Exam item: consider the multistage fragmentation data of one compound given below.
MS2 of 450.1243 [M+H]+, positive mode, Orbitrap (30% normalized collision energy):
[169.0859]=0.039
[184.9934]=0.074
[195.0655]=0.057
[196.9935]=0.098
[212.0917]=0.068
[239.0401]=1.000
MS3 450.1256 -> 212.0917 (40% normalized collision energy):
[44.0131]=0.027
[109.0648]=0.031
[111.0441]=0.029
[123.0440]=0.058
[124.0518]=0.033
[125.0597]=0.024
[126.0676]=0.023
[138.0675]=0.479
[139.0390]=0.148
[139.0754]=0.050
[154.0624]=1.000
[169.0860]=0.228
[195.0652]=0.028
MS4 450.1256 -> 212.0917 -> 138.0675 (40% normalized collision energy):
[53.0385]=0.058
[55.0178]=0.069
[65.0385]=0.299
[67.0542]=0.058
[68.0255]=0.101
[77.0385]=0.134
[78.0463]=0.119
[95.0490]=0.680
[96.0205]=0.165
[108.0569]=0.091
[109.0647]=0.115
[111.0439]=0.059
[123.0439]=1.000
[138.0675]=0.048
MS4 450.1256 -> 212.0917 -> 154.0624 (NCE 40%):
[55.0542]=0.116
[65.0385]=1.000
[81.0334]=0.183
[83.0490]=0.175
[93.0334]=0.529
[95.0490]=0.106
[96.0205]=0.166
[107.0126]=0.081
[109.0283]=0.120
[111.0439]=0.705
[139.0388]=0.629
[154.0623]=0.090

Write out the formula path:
C21H25ClN3O4S+ -(C11H11ClN2S)-> C10H14NO4+ -(C2H4NO2)-> C8H10O2+
C21H25ClN3O4S+ -(C11H11ClN2S)-> C10H14NO4+ -(C2H4NO)-> C8H10O3+
Formula	C21H24ClN3O4S
Name	N-{[3-chloro-2-(pyrrolidin-1-yl)phenyl]carbamothioyl}-3,4,5-trimethoxybenzamide
Smiles	COc1cc(C(=O)NC(=S)Nc2cccc(Cl)c2N2CCCC2)cc(OC)c1OC
